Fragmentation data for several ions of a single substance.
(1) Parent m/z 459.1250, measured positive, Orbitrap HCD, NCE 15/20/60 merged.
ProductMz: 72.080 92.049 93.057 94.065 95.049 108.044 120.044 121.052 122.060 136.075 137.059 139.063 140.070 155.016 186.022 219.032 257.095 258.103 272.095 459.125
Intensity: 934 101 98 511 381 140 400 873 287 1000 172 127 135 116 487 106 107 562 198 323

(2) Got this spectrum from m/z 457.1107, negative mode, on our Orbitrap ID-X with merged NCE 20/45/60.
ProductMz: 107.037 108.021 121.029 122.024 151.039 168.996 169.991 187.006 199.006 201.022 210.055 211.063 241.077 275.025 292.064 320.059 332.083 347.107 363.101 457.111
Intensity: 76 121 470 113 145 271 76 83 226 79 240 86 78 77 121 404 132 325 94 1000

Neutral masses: 458.1177 from 459.1250 as [M+H]+, 458.1180 from 457.1107 as [M-H]-.
Formula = C19H26N2O7S2
Fragments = from the [M-H]- precursor, 320.059 C15H14NO5S-; 292.064 C14H14NO4S-; 199.006 C8H7O4S-; 168.996 C7H5O3S-; 121.029 C7H5O2-
Smiles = c1c(S(=O)(=O)N(CC)CC)ccc(OC)c1NS(=O)(=O)c1cc(OC)ccc1OC
